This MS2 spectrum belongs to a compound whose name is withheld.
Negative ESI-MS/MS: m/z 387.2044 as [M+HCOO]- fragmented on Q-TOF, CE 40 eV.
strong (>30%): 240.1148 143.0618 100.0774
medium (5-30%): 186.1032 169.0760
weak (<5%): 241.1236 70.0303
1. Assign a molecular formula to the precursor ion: C20H27N4O4-
2. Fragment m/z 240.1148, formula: C14H14N3O-
3. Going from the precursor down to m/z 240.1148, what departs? C6H13NO3
4. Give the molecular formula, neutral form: C19H26N4O2
5. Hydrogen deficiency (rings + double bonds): 9
6. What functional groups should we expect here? amide, aniline nitrogen, benzene ring, pyridine
7. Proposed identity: 2,2-dimethyl-N-[2-({2-[(quinolin-2-yl)amino]ethyl}carbamoyl)ethyl]propanamide
8. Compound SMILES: CC(C)(C)C(=O)NCCC(=O)NCCNc1ccc2ccccc2n1
